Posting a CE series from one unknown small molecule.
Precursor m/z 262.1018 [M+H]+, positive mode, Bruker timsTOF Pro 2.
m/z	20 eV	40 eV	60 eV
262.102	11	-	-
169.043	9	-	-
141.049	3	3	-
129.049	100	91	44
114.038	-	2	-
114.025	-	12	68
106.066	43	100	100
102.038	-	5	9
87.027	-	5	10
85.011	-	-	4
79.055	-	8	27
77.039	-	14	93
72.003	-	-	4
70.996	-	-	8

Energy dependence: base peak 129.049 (C5H9N2S+) at low CE -> 106.066 (C7H8N+) at high CE.
{"fragments": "129.049 C5H9N2S+; 114.025 C4H6N2S+; 106.066 C7H8N+; 79.055 C6H7+; 77.039 C6H5+", "formula": "C13H15N3OS", "smiles": "CCc1csc(NC(=O)CNc2ccccc2)n1"}
